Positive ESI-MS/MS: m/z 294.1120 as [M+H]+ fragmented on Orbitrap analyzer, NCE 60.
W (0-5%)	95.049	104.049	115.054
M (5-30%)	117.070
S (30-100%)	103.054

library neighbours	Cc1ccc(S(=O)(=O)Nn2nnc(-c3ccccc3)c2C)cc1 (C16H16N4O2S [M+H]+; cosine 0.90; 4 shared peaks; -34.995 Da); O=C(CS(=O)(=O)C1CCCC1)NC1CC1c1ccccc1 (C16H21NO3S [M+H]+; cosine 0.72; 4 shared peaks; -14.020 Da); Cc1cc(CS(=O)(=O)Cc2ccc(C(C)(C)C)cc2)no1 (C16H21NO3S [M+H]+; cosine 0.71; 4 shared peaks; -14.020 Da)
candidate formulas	C13H16ClN5O (+1.3 ppm), C18H15NO3 (-1.6 ppm), C13H24ClNS2 (+2.9 ppm); 18 CHNOPSFCl formulas within 5 ppm
formula	C18H15NO3
groups	carboxylic acid, benzene ring
smiles	c1cccc(-c2oc(CCC(=O)O)nc2-c2ccccc2)c1
name	oxaprozin
